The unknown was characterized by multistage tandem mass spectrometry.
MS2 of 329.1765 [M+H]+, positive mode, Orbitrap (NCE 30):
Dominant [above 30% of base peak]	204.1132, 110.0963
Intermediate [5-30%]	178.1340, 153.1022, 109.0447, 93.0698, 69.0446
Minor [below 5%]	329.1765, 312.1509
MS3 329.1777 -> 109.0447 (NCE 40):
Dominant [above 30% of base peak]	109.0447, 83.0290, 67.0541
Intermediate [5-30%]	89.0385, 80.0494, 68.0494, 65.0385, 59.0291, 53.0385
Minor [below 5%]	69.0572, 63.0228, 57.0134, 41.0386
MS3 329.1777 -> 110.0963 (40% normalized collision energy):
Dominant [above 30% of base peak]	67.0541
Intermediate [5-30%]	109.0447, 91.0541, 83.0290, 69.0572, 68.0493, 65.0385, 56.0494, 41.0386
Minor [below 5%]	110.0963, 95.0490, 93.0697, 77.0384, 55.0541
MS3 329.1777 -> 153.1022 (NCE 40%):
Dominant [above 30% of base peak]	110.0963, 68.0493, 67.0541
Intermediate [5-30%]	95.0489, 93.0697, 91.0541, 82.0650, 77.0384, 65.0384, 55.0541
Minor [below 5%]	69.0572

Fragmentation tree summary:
C18H22FN4O+ -(C11H16N4O)-> C7H6F+
C18H22FN4O+ -(C11H10FN3O)-> C7H12N+
C18H22FN4O+ -(C10H9FN2)-> C8H13N2O+
formula: C18H21FN4O
smiles: O=C(NCc1ccc(F)cc1)N1C2CCC1CC(n1cccn1)C2
